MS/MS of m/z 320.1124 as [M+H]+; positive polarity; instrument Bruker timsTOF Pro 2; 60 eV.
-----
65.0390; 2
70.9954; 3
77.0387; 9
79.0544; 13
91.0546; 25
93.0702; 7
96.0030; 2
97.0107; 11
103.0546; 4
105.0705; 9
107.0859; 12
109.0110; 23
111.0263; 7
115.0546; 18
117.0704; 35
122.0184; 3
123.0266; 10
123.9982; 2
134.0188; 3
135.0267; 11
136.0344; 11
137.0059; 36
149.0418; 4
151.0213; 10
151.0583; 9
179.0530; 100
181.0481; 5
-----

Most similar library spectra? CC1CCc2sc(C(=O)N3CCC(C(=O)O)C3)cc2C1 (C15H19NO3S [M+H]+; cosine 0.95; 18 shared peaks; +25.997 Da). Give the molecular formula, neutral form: C17H18FNO2S. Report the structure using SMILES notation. C(=O)(Nc1c(F)cccc1OC)c1cc2c(s1)CCC(C)C2.
